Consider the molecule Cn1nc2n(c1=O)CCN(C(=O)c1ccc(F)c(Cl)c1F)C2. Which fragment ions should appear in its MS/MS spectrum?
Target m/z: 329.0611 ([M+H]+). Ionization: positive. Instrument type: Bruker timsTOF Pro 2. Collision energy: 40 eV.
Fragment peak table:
110.097 4
112.051 17 C4H6N3O+
146.981 7 C6H2ClF2+
174.976 100 C7H2ClF2O+
CCS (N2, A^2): 171.9
